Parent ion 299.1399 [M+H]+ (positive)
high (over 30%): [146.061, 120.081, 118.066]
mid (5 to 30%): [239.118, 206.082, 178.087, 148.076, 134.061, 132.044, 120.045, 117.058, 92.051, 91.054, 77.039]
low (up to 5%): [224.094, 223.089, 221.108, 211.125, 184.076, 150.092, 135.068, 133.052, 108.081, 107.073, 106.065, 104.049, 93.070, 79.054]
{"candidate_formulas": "C17H18N2O3 (+3.0 ppm), C11H20F2N2O5 (-4.7 ppm), C9H22N4O5S (+5.1 ppm), C13H24ClFO4 (-7.0 ppm), C12H18F4N2O2 (+7.3 ppm); 32 CHNOPSFCl formulas within 10 ppm", "formula": "C17H18N2O3", "fragments": "239.118 C15H15N2O+, 206.082 C11H12NO3+, 146.061 C9H8NO+, 120.081 C8H10N+, 118.066 C8H8N+", "smiles": "COC(=O)CNc1cc(C(=O)Nc2ccccc2)ccc1C", "name": "methyl 2-{[2-methyl-5-(phenylcarbamoyl)phenyl]amino}acetate", "instrument": "Bruker timsTOF Pro 2", "collision_energy": "40 eV", "ccs": "172.3"}
